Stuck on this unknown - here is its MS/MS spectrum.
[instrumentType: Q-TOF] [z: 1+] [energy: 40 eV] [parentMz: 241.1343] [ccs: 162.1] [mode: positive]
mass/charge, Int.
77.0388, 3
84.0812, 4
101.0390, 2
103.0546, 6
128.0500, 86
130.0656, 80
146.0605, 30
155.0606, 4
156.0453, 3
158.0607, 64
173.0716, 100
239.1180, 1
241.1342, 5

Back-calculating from [M+H]+, 241.1343 - 1.0073 yields a neutral mass of 240.1270 Da.
Within 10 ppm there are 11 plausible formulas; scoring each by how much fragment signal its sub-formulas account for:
C12H17FN2O2 -1.6 ppm, 3%
C7H18ClFN6 +2.0 ppm, 46%
C15H16N2O +3.2 ppm, 100%
C8H13FN8 +9.6 ppm, 48%
m/z 156.0453 cannot arise from C8H13FN8, but from C15H16N2O it is readily C10H6NO+.
Chosen: C15H16N2O. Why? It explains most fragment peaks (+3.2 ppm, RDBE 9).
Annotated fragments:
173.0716 C10H9N2O+, loss of C5H8
158.0607 C10H8NO+, loss of C5H9N
130.0656 C9H8N+, loss of C6H9NO
128.0500 C9H6N+, loss of C6H11NO
84.0812 C5H10N+, loss of C10H7NO
Answer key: N-cyclopentylquinoline-3-carboxamide (C15H16N2O); SMILES O=C(NC1CCCC1)c1cnc2ccccc2c1
